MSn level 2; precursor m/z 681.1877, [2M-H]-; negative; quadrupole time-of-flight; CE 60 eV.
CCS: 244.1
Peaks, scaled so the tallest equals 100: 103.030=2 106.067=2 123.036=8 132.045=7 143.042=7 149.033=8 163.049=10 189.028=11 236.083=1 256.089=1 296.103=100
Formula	C15H14F3N3O3
Smiles	c1(NC(=O)Cn2cc(C)c(C(F)(F)F)n2)cccc(CC(=O)O)c1
